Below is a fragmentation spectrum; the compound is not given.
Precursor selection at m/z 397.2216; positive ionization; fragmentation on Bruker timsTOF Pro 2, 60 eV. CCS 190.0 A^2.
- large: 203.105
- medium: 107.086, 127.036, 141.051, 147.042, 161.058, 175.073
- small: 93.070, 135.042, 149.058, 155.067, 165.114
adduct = [M+H]+
formula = C20H27F3N4O
rdbe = 8
smiles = C1C2CC3CC(C(=O)N4CCCC(c5n[nH]c(C)n5)C4)(C2)CC1(C(F)(F)F)C3
name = 3-(5-methyl-1H-1,2,4-triazol-3-yl)-1-[3-(trifluoromethyl)adamantane-1-carbonyl]piperidine
